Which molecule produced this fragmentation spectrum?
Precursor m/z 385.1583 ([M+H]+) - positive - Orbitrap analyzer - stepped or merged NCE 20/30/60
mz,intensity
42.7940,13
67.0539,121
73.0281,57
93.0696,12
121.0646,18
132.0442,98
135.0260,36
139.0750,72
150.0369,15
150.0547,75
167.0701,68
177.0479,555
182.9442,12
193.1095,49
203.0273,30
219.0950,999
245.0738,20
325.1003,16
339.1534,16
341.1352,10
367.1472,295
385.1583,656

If [M+H]+ is correct, the neutral compound is 385.1583 - 1.0073 = 384.1510 Da.
formula_candidates=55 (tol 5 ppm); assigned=C21H24N2O3S; error=+0.7 ppm; rdbe=11
Interpreting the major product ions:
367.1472 C21H23N2O2S+, loss of water (H2O)
219.0950 C12H15N2S+, loss of C9H10O3
177.0479 C9H9N2S+, loss of C12H16O3
167.0701 C9H11O3+, loss of C12H14N2S
150.0547 C8H8NO2+, loss of C13H17NOS
139.0750 C8H11O2+, loss of C13H14N2OS
73.0281 C3H5O2+, loss of C18H20N2OS
67.0539 C5H7+, loss of C16H18N2O3S
Fragmentation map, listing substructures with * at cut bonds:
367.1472 *C(=O)C1C2CCC(C2)C1C(=O)Nc1nc(-c2ccc(C(C)C)cc2)cs1
219.0950 *Nc1nc(-c2ccc(C(C)C)cc2)cs1
177.0479 *Nc1nc(-c2ccc(*)cc2)cs1
167.0701 *C(=O)C1C2CCC(C2)C1C(=O)O
The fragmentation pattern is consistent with CC(C)c1ccc(-c2csc(NC(=O)C3C4CCC(C4)C3C(=O)O)n2)cc1, formula C21H24N2O3S.
